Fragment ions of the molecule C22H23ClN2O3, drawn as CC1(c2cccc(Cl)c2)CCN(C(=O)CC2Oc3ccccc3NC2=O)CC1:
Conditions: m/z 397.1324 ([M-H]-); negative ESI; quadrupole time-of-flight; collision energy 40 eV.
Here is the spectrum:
strong (>30%): 118.0294 [C7H4NO-] 144.0452 [C9H6NO-]
medium (5-30%): 188.0354 [C10H6NO3-] 134.0244 [C7H4NO2-] 108.0459 [C6H6NO-] 351.1277 [C21H20ClN2O-]
Ion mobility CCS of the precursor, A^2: 194.7
